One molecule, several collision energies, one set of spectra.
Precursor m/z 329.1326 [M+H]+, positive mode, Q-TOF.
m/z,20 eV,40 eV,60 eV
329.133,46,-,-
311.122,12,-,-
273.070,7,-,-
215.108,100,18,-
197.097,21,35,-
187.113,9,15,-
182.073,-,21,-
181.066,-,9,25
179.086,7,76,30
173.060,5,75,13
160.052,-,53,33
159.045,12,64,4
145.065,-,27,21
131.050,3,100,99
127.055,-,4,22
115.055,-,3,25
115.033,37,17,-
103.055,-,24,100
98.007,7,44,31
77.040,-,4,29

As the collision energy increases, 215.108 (C14H15O2+) gives way to 103.055 (C8H7+) as the dominant ion.
1. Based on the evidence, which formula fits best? C18H20N2O2S
2. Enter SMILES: C1(C(=O)NCc2nccs2)CC12CC(C)(C)Oc1ccccc12
